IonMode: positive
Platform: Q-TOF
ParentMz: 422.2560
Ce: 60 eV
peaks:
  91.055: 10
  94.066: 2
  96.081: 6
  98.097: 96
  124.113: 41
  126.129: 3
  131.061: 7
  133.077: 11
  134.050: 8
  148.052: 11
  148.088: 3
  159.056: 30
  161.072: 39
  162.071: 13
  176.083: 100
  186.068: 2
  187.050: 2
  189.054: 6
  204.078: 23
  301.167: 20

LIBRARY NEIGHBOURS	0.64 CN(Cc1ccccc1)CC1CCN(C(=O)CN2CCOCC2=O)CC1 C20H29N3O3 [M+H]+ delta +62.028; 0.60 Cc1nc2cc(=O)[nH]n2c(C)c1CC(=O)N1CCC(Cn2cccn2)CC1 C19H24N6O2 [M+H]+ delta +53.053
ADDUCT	[M+H]+
NEUTRAL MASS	421.2478
FORMULA	C24H31N5O2
FRAGMENTS	301.167 C16H21N4O2+, 204.078 C10H10N3O2+, 176.083 C9H10N3O+, 124.113 C8H14N+, 98.097 C6H12N+
GROUPS	amide, tertiary amine, benzene ring, piperidine, imidazole
SMILES	C(C)(C(=O)Nc1ccc2[nH]c(=O)[nH]c2c1)N1CCC(CN(C)Cc2ccccc2)CC1
NAME	2-(4-{[benzyl(methyl)amino]methyl}piperidin-1-yl)-N-(2-oxo-2,3-dihydro-1H-1,3-benzodiazol-5-yl)propanamide
